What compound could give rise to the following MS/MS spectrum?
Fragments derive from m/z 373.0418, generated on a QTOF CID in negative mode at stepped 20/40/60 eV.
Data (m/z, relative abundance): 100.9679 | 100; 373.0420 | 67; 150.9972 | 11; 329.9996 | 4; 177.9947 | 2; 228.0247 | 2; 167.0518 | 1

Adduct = [M-H]-
Precursor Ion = C14H12F3N4OS2-
Fragments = 329.9996 C12H7F3N3OS2-, 150.9972 C6H3N2OS-, 100.9679 CF3S-
Formula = C14H13F3N4OS2
Rdbe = 9
Groups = amide, tertiary amine, thioether, pyridine, thiazole, trifluoromethyl
Smiles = CN1CCc2nc(NC(=O)c3cccnc3SC(F)(F)F)sc2C1
